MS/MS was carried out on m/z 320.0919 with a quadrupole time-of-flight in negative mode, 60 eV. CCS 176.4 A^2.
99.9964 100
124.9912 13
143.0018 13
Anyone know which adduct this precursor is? [M-H]-. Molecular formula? C14H16ClN5O2. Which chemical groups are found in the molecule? amide; lactam; pyrazole; aryl chloride. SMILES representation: CN1C(=O)CC(NC(=O)c2cc(Cl)c[nH]2)C1c1ccnn1C.
